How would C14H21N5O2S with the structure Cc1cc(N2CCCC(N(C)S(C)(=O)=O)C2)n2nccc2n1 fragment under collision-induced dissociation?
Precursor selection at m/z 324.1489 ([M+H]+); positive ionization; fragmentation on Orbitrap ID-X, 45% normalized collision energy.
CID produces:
above 30% of base peak at m/z 324.149 [C14H22N5O2S+]; 202.121 [C11H14N4+]; 174.090 [C9H10N4+]; 162.090 [C8H10N4+]; 161.082 [C8H9N4+]; 147.079.
5-30% at m/z 149.082 [C7H9N4+]; 122.027 [C3H8NO2S+].
